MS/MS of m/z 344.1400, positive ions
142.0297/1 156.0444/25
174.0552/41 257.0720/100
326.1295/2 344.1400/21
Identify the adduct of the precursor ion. [M+H]+. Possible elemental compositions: C18H18FN3O3 (-1.4 ppm), C11H15F2N9O2 (+3.0 ppm), C13H21F4N3OS (-4.1 ppm); 32 CHNOPSFCl formulas within 5 ppm. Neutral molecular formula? C18H18FN3O3. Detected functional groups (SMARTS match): amide; benzene ring; pyridine; morpholine; aryl fluoride. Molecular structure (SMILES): Cc1ccc(NC(=O)c2ccc(F)cn2)cc1C(=O)N1CCOCC1. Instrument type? Orbitrap ID-X. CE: NCE 20%.
